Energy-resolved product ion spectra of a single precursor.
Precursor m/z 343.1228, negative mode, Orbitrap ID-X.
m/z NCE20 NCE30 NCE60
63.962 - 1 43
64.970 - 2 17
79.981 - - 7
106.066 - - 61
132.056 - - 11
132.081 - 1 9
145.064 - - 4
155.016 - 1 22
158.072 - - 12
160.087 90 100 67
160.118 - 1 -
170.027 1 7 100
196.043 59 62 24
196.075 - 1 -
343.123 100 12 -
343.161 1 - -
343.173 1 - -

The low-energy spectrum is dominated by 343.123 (C17H19N4O2S-), the high-energy spectrum by 170.027 (C7H8NO2S-).
ADDUCT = [M-H]-
FORMULA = C17H20N4O2S
SMILES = Cc1cccc(S(=O)(=O)NCCCc2cnc3cc(C)nn3c2)c1
